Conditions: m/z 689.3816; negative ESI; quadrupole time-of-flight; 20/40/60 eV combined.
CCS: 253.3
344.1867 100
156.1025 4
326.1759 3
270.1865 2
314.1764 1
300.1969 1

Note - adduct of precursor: [2M-H]-. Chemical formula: C20H27NO4. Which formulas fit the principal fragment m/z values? 344.1867 C20H26NO4-; 156.1025 C8H14NO2-. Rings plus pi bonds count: 8. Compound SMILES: O=C(O)CCC1CCCN(C(=O)C2CCCOC2c2ccccc2)C1.
